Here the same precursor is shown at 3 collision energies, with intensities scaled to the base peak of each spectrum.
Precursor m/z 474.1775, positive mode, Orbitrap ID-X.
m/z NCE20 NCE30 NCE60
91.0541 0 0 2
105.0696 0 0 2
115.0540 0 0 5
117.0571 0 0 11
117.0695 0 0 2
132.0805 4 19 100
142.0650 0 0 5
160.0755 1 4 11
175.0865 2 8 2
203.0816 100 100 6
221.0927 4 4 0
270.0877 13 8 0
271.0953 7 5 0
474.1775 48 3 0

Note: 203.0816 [C11H11N2O2+] is the top peak at low CE, replaced by 132.0805 [C9H10N+] once the energy is high.
1. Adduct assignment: [M+H]+
2. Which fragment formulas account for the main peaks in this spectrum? 270.0877 C14H12N3O3+, 203.0816 C11H11N2O2+, 160.0755 C10H10NO+, 132.0805 C9H10N+, 117.0571 C8H7N+
3. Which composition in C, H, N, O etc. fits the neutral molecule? C25H23N5O5
4. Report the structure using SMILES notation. Cc1cc(-c2cc(C(=O)NCc3cccc(C4(C)NC(=O)NC4=O)c3)c3c(C)noc3n2)c(C)o1
